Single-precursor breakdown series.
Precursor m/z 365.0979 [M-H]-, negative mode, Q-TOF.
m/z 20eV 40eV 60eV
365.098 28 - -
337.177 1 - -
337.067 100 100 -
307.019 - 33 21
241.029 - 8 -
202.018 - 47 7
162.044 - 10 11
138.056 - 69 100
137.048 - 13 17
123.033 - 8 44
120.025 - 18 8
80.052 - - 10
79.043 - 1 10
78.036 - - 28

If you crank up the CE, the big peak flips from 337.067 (C15H14FN2O4S-) to 138.056 (C7H8NO2-).
1. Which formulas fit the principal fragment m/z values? 337.067 C15H14FN2O4S-, 307.019 C13H8FN2O4S-, 202.018 C7H8NO4S-, 138.056 C7H8NO2-, 137.048 C7H7NO2-, 120.025 C7H3FN-
2. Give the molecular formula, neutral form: C17H19FN2O4S
3. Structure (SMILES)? COC(=O)c1cc(S(=O)(=O)NC2(c3ccc(F)cc3)CCC2)cn1C
